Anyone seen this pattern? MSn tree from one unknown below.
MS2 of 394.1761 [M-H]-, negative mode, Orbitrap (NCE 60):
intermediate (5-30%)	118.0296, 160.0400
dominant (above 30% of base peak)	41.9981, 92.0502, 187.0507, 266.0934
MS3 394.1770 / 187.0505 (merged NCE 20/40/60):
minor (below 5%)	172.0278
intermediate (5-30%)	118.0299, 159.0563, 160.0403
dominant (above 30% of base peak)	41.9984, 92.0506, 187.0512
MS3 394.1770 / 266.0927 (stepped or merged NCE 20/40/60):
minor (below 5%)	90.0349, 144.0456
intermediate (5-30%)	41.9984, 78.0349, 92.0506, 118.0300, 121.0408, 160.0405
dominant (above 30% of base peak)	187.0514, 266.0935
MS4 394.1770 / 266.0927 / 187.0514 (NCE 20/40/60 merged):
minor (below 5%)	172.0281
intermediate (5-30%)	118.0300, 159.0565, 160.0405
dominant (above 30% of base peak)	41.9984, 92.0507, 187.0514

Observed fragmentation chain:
C22H24N3O4-, minus C12H17NO2 gives C10H7N2O2-
C22H24N3O4-, minus C7H12O2 gives C15H12N3O2-, minus C5H5N gives C10H7N2O2-
1. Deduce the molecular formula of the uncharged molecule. C22H25N3O4
2. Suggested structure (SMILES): CCOC1CC(NC(=O)c2cccc(NC(=O)c3cccnc3)c2)C12CCCO2
